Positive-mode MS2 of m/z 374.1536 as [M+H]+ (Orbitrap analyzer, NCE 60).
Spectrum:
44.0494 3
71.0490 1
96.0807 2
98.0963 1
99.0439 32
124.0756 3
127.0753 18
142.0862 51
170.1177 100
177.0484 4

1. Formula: C19H23N3O3S
2. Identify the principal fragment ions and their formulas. 177.0484 C9H9N2S+, 170.1177 C9H16NO2+, 142.0862 C7H12NO2+, 127.0753 C7H11O2+, 99.0439 C5H7O2+, 44.0494 C2H6N+
3. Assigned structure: CCOC(=O)C1CCCN(CC(=O)Nc2nc(-c3ccccc3)cs2)C1
